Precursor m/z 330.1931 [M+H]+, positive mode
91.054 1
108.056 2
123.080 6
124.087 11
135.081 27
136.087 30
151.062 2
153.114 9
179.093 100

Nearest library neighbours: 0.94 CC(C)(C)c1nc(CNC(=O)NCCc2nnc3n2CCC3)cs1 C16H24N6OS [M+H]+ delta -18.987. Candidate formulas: C11H29Cl2N7 (-1.0 ppm), C17H23N5O2 (+2.0 ppm), C13H28FNO7 (+2.6 ppm), C12H24ClN9 (+4.6 ppm), C11H25F2N5O4 (-5.0 ppm); 26 CHNOPSFCl formulas within 10 ppm. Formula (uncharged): C17H23N5O2. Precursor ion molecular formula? C17H24N5O2+. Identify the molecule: 1-[(4-methoxy-3-methylphenyl)methyl]-3-(2-{5H,6H,7H-pyrrolo[2,1-c][1,2,4]triazol-3-yl}ethyl)urea. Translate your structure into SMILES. COc1ccc(CNC(=O)NCCc2nnc3n2CCC3)cc1C. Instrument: Bruker timsTOF Pro 2. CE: 40 eV. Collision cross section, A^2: 183.8.
